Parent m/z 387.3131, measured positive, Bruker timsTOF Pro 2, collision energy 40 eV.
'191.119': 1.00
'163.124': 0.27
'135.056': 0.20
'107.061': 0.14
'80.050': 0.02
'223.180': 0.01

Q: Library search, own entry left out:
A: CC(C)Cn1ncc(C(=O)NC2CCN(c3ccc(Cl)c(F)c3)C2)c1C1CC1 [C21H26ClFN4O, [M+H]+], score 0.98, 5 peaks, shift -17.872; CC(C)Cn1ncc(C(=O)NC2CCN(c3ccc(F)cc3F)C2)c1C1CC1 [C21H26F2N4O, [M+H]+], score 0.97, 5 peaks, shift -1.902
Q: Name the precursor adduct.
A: [M+H]+
Q: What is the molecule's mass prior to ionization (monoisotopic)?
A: 386.3046
Q: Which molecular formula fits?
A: C23H38N4O
Q: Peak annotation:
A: 191.119 C11H15N2O+; 163.124 C10H15N2+; 135.056 C7H7N2O+; 107.061 C6H7N2+
Q: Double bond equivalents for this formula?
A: 7
Q: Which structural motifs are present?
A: amide; tertiary amine; piperidine; pyrrolidine; pyrazole
Q: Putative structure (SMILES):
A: CC(C)Cn1ncc(C(=O)N2CCC(CCCN3CCCC3)CC2)c1C1CC1
Q: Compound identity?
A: 1-[5-cyclopropyl-1-(2-methylpropyl)-1H-pyrazole-4-carbonyl]-4-[3-(pyrrolidin-1-yl)propyl]piperidine
